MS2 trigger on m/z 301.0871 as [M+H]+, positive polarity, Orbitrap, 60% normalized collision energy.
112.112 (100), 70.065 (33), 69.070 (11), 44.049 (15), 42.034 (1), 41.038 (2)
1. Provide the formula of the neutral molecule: C14H18Cl2N2O
2. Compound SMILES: CC1CCN(CC(=O)Nc2cc(Cl)cc(Cl)c2)CC1
3. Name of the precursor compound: N-(3,5-dichlorophenyl)-2-(4-methylpiperidin-1-yl)acetamide
